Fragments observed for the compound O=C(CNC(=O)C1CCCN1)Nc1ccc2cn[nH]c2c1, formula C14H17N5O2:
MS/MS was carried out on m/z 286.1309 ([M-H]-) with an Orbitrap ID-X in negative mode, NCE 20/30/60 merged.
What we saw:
286.1304 (100, C14H16N5O2-), 132.0561 (79, C7H6N3-), 153.0663 (60, C7H9N2O2-), 122.0606 (33, C7H8NO-), 189.0775 (18, C9H9N4O-), 91.0296 (7, C5H3N2-), 125.0715 (5, C6H9N2O-), 104.0500 (4, C7H6N-), 161.0713 (2)
